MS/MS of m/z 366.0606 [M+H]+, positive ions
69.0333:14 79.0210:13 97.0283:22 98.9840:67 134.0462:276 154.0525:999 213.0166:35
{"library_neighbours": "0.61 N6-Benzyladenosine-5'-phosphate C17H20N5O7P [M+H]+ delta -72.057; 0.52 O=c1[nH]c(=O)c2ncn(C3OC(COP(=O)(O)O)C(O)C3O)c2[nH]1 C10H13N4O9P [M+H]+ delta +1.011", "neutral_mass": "365.0537", "candidate_formulas": "C10H13FN5O7P (-0.9 ppm), C11H19Cl2F2N3O2S (-2.7 ppm), C9H13Cl2F4N7 (-3.4 ppm); 66 CHNOPSFCl formulas within 5 ppm", "formula": "C10H13FN5O7P", "precursor_ion": "C10H14FN5O7P+", "fragments": "154.0525 C5H5FN5+, 134.0462 C5H4N5+, 98.9840 H4O4P+", "class": "Nucleosides, nucleotides, and analogues > Purine nucleotides > Purine ribonucleotides", "smiles": "Nc1nc(F)nc2c1ncn2C1OC(COP(=O)(O)O)C(O)C1O", "name": "fludarabine phosphate", "instrument": "Orbitrap ID-X", "collision_energy": "merged NCE 15/20/60"}
